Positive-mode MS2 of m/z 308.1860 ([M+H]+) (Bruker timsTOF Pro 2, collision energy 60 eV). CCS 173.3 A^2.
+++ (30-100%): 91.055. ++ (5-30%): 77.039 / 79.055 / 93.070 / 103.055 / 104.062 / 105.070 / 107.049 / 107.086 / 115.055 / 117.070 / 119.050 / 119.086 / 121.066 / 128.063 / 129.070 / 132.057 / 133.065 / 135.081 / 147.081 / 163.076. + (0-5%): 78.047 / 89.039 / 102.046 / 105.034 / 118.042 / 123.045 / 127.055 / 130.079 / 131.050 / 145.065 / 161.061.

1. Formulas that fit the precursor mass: C17H25NO4 (+1.2 ppm), C10H22F5N5 (-2.6 ppm), C10H22FN7O3 (+6.2 ppm), C15H22FN5O (-6.9 ppm); 16 CHNOPSFCl formulas within 10 ppm
2. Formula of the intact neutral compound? C17H25NO4
3. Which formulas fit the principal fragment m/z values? 147.081 C10H11O+; 91.055 C7H7+; 77.039 C6H5+
4. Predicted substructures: carboxylic acid; tertiary amine; benzene ring
5. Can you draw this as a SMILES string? C(C)Oc1cc2c(cc1CN(CCC)CC(=O)O)OC(C)C2
